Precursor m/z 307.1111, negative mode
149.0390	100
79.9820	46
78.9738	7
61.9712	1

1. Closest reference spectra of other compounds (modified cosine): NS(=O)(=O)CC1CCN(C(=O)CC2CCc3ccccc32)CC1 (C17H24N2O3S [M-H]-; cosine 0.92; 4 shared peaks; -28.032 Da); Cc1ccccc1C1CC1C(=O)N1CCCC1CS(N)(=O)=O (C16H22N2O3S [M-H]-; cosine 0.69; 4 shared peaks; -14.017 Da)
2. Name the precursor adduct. [M-H]-
3. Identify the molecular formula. C15H20N2O3S
4. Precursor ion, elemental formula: C15H19N2O3S-
5. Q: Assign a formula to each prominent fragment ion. 149.0390 C4H9N2O2S-; 79.9820 H2NO2S-; 78.9738 HNO2S-
6. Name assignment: 1-[2-(2,3-dihydro-1H-inden-5-yl)acetyl]pyrrolidine-3-sulfonamide
7. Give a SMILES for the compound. O=S(N)(=O)C1CCN(C(=O)Cc2ccc3c(c2)CCC3)C1
8. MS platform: Bruker timsTOF Pro 2
9. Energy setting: 40 eV
10. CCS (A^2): 178.4
